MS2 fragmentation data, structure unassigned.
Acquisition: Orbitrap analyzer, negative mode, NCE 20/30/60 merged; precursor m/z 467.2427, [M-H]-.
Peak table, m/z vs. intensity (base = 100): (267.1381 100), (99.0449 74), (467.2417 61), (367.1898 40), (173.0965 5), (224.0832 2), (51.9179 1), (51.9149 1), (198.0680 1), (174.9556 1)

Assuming [M-H]-, what neutral mass results? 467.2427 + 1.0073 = 468.2500 Da.
Within 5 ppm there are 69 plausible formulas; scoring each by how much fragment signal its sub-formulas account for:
C22H37N4O5P -0.4 ppm, 98%
C21H33FN6O5 +0.7 ppm, 98%
C28H36O6 -2.6 ppm, 98%
Fragment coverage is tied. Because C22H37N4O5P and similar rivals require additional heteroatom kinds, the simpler C28H36O6 is chosen (-2.6 ppm; RDBE 11).
Interpretation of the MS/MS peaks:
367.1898 C23H27O4-, loss of C5H8O2
267.1381 C18H19O2-, loss of C10H16O4
173.0965 C12H13O-, loss of C16H22O5
99.0449 C5H7O2-, loss of C23H28O4
For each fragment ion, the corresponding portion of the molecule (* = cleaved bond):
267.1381 *Oc1ccc(C2(c3ccc(O*)cc3)CCCCC2)cc1
Based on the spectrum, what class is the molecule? Benzenoids > Benzene and substituted derivatives > Diphenylmethanes
So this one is clinofibrate, C28H36O6, with SMILES CCC(C)(Oc1ccc(C2(c3ccc(OC(C)(CC)C(=O)O)cc3)CCCCC2)cc1)C(=O)O.
Stereochemistry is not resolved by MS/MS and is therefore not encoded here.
